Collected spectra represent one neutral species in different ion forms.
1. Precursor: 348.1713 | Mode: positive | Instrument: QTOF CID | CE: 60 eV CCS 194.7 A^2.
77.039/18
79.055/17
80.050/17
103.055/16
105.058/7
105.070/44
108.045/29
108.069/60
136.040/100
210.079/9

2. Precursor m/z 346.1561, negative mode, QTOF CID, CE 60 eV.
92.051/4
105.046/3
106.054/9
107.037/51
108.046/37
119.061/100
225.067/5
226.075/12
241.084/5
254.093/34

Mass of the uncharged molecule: 347.1640 from 348.1713 as [M+H]+; 347.1634 from 346.1561 as [M-H]-.
{"formula": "C21H21N3O2", "fragments": "from the [M+H]+ precursor, 136.040 C7H6NO2+, 108.069 C6H8N2+, 108.045 C6H6NO+, 105.070 C8H9+, 77.039 C6H5+", "name": "6-methyl-2-oxo-N-{4-[(2-phenylethyl)amino]phenyl}-1,2-dihydropyridine-3-carboxamide", "smiles": "O=C(Nc1ccc(NCCc2ccccc2)cc1)c1ccc(C)[nH]c1=O"}
